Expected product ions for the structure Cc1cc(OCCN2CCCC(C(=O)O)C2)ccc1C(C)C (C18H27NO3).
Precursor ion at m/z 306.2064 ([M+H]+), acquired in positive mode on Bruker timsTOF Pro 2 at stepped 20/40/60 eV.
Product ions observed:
mass	I [%]	ion
82.066	4	C5H8N+
84.081	5	C5H10N+
96.081	3	C6H10N+
105.070	2	C8H9+
110.097	18	C7H12N+
135.081	2	C9H11O+
156.102	46	C8H14NO2+
260.201	7	C17H26NO+
288.196	3	C18H26NO2+
306.207	100	C18H28NO3+
Collision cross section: 180.5
